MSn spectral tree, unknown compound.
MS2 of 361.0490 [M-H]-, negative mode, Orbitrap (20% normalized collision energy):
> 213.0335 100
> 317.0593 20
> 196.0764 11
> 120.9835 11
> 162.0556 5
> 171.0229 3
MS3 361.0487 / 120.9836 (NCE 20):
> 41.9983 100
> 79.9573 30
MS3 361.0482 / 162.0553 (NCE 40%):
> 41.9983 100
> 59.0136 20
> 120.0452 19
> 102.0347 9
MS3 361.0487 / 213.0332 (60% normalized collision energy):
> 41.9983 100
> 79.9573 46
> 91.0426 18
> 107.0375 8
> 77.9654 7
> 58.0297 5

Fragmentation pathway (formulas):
C16H13N2O6S-, minus C14H10NO3 gives C2H3NO3S-
C16H13N2O6S-, minus C8H4O3 gives C8H9N2O3S-
Question: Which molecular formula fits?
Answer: C16H14N2O6S
Question: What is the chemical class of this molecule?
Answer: Anilides
Question: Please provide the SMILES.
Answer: CC(=O)NS(=O)(=O)c1ccc(NC(=O)c2ccccc2C(=O)O)cc1
Question: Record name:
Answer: Phthalylsulfacetamide
